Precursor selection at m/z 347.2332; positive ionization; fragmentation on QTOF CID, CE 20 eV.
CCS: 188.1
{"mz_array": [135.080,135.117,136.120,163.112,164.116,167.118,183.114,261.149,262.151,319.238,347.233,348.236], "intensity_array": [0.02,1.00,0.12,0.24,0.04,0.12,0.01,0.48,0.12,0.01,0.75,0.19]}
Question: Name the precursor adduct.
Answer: [M+H]+
Question: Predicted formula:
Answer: C20H30N2O3
Question: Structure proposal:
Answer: O=C(N1CCN(C(=O)C23CC4CC(CC(C4)C2)C3)CC1)C1(O)CCC1
Question: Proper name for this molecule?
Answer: 1-[4-(adamantane-1-carbonyl)piperazine-1-carbonyl]cyclobutan-1-ol
